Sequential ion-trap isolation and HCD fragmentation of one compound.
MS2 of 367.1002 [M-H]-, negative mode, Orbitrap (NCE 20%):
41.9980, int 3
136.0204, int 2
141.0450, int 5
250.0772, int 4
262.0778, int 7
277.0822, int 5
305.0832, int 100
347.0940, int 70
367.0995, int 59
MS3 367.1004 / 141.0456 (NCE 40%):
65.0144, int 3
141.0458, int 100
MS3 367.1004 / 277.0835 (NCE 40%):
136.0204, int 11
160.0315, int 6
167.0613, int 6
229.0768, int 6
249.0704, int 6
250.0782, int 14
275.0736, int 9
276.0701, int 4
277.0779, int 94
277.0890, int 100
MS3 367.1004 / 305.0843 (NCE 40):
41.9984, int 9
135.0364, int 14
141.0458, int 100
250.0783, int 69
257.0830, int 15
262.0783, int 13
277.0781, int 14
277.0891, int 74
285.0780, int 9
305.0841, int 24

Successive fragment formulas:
C19H13F2N4O2-, minus C10H8F2N2O2 gives C9H5N2-
C19H13F2N4O2-, minus C2H3FO gives C17H10FN4O-
Molecular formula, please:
C19H14F2N4O2
SMILES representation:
Cc1nnc(-c2cc3ccccc3n2CC(=O)Nc2ccc(F)cc2F)o1
